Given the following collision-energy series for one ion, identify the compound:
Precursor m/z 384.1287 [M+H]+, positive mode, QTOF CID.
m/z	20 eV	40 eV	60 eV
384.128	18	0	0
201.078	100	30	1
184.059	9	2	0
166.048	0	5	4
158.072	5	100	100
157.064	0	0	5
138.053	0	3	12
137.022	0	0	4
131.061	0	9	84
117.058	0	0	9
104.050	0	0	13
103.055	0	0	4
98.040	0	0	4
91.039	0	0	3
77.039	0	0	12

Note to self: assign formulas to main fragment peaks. 138.053 C5H7F3N+. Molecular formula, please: C16H16F3N5O3. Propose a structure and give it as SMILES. O=C(O)C1CN(C(=O)NCc2ncnn2-c2ccccc2)CC1C(F)(F)F.
